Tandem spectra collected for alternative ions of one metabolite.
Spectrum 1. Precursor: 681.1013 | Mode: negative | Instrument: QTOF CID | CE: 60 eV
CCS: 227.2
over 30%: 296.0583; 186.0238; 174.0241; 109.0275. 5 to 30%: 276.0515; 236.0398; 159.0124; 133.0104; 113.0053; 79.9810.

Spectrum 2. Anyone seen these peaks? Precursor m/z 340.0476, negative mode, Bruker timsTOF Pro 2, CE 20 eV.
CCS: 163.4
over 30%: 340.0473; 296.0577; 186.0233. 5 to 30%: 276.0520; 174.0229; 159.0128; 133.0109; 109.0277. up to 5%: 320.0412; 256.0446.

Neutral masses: 341.0543 from 681.1013 as [2M-H]-; 341.0549 from 340.0476 as [M-H]-.
Write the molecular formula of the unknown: C12H14F3NO5S
Assigned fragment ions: from the [M-H]- precursor, 296.0577 C11H13F3NO3S-; 186.0233 C7H8NO3S-; 174.0229 C6H8NO3S-; 133.0109 C5H3F2O2-; 109.0277 C4H4F3-
Structure, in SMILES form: Cc1cc(S(=O)(=O)N2CC(C(=O)O)C(C(F)(F)F)C2)c(C)o1
